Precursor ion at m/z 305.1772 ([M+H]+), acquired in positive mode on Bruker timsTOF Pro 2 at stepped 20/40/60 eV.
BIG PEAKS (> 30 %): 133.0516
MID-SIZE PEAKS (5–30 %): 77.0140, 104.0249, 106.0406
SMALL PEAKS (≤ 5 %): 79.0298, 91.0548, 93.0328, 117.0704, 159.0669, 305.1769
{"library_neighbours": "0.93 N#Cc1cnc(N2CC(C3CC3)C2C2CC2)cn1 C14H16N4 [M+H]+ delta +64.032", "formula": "C19H20N4", "fragments": "133.0516 C6H5N4+, 106.0406 C5H4N3+, 104.0249 C5H2N3+, 79.0298 C4H3N2+, 77.0140 C4HN2+", "groups": "nitrile; benzene ring", "smiles": "N#Cc1cnc(N2CC3(CCCCC3)C2c2ccccc2)cn1"}
